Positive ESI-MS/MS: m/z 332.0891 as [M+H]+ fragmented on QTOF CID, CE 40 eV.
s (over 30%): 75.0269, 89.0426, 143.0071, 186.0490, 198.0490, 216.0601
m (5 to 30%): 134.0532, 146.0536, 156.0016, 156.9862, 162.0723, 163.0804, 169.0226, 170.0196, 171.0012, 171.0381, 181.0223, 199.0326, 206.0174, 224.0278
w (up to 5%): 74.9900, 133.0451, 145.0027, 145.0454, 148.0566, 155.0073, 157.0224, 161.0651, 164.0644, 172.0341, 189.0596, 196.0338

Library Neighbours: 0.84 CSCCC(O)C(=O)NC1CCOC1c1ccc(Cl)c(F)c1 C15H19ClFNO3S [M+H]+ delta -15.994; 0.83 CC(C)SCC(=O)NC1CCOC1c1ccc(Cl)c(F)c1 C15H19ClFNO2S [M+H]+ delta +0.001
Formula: C15H19ClFNO2S
Smiles: N(C(=O)CC(C)SC)C1CCOC1c1ccc(Cl)c(F)c1
